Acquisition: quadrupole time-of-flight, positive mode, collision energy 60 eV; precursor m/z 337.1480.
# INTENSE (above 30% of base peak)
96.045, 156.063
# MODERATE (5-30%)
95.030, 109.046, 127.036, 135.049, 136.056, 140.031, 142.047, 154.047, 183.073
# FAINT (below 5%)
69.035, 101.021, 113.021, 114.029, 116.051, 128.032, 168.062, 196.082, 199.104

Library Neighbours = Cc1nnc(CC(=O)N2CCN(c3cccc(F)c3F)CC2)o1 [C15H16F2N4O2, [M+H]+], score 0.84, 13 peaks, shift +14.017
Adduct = [M+H]+
Formula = C16H18F2N4O2
Fragments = 183.073 C9H9F2N2+; 156.063 C8H8F2N+; 154.047 C8H6F2N+; 140.031 C7H4F2N+; 127.036 C7H5F2+
Rdbe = 9
Smiles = Cc1ocnc1CNC(=O)N1CCN(c2cc(F)ccc2F)CC1
Name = 4-(2,5-difluorophenyl)-N-[(5-methyl-1,3-oxazol-4-yl)methyl]piperazine-1-carboxamide
